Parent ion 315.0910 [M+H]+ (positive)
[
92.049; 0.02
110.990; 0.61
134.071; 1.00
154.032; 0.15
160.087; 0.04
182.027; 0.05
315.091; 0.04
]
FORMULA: C15H14N4O2S
FRAGMENTS: 182.027 C8H8NO2S+; 160.087 C9H10N3+; 154.032 C7H8NOS+; 134.071 C7H8N3+; 110.990 C5H3OS+
RDBE: 11
SMILES: c12ccccc1[nH]c(NC(=O)C(C)NC(=O)c1ccsc1)n2
NAME: N-(1H-1,3-BENZODIAZOL-2-YL)-2-[(THIOPHEN-3-YL)FORMAMIDO]PROPANAMIDE
INSTRUMENT: Orbitrap ID-X
COLLISION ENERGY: merged NCE 20/30/60
